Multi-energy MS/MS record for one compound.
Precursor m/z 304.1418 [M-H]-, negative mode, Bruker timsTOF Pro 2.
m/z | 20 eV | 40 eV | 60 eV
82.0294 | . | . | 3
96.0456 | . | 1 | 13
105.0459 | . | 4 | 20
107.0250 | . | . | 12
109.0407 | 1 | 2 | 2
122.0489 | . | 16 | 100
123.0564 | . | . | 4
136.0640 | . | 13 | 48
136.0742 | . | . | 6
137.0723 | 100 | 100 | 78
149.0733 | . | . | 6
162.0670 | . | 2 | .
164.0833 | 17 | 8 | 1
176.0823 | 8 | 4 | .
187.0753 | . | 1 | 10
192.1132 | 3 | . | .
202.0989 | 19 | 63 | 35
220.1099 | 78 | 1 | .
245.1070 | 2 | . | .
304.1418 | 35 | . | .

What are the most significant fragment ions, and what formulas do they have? 220.1099 C11H14N3O2-; 202.0989 C11H12N3O-; 164.0833 C8H10N3O-; 137.0723 C7H9N2O-; 107.0250 C5H3N2O-; 105.0459 C6H5N2-; 96.0456 C5H6NO-. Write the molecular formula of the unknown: C14H19N5O3. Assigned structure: Cc1noc(C2CC(O)CN2Cc2nc(O)cc(CC)n2)n1.
